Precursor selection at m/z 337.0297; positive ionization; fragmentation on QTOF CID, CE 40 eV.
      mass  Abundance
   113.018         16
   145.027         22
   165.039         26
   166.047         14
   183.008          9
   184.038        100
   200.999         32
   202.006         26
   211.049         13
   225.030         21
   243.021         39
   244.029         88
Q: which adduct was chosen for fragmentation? [M+H]+. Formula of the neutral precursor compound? C12H11F3N2O2S2. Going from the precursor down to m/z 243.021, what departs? C2H6O2S. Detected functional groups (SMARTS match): sulfonamide, benzene ring, thiazole, aryl fluoride. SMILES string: C(C)S(=O)(=O)Nc1ncc(Cc2ccc(F)c(F)c2F)s1.
